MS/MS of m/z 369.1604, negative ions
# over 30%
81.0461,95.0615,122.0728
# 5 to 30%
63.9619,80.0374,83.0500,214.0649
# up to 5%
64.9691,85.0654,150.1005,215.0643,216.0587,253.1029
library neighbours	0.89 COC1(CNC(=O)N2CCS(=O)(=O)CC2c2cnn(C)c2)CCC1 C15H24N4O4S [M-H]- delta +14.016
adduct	[M-H]-
formula	C16H26N4O4S
fragments	122.0728 C6H8N3-, 95.0615 C5H7N2-, 81.0461 C4H5N2-
smiles	Cn1cc(C2CS(=O)(=O)CCN2C(=O)NCCOC2CCCC2)cn1
instrument	Bruker timsTOF Pro 2
collision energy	40 eV
ccs	186.9
